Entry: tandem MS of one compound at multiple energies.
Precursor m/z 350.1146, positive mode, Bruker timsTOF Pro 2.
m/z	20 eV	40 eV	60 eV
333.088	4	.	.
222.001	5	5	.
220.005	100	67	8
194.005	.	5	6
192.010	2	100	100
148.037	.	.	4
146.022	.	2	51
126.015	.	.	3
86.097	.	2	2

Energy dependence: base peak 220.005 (C8H5F3NOS+) at low CE -> 192.010 (C7H5F3NS+) at high CE.
adduct	[M+H]+
fragments	220.005 C8H5F3NOS+; 192.010 C7H5F3NS+; 146.022 C6H3F3N+
formula	C14H18F3N3O2S
smiles	c1cc(C(F)(F)F)cnc1SCC(=O)NC(C(N)=O)C(C)(C)C
